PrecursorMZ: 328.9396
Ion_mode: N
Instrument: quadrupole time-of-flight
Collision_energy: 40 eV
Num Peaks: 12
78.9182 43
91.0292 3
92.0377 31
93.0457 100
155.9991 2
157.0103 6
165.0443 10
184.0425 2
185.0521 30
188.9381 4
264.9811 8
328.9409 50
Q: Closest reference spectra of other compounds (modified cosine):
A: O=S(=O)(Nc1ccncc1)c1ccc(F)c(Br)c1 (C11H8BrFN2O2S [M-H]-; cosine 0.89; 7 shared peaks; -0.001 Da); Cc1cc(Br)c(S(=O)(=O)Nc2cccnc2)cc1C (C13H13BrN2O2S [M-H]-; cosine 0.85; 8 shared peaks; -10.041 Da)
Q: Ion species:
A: [M-H]-
Q: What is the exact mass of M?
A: 329.9474
Q: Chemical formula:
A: C11H8BrFN2O2S
Q: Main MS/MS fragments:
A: 93.0457 C5H5N2-; 92.0377 C5H4N2-; 78.9182 Br-
Q: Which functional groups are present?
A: sulfonamide; benzene ring; pyridine; aryl fluoride; aryl bromide
Q: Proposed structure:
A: O=S(=O)(Nc1cccnc1)c1ccc(F)c(Br)c1
